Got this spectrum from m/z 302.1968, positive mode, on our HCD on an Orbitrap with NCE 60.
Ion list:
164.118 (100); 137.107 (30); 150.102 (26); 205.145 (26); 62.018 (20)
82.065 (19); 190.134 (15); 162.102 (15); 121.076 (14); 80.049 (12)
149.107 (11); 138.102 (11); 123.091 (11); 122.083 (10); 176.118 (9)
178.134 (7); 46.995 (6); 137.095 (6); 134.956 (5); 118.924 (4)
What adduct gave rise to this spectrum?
[M+H]+
Identify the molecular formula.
C16H23N5O
Known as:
2,4,5-trimethyl-6-{4-[(5-methyl-1,2-oxazol-3-yl)methyl]piperazin-1-yl}pyrimidine
Candidate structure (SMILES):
Cc1nc(C)c(C)c(N2CCN(Cc3cc(C)on3)CC2)n1
